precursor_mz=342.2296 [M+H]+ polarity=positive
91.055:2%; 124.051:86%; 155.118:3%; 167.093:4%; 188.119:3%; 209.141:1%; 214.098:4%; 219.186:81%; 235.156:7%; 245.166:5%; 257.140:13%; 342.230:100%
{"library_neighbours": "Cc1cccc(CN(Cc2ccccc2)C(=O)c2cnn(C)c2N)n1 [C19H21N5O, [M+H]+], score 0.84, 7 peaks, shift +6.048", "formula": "C19H27N5O", "fragments": "257.140 C14H17N4O+, 245.166 C15H21N2O+, 235.156 C12H19N4O+, 219.186 C14H23N2+, 124.051 C5H6N3O+", "diagnostic_ions": "91.055 = benzyl/tropylium", "smiles": "CCCC1CN(C(=O)c2cnn(C)c2N)CCN1Cc1ccccc1", "instrument": "Bruker timsTOF Pro 2", "collision_energy": "20 eV", "ccs": "187.1"}
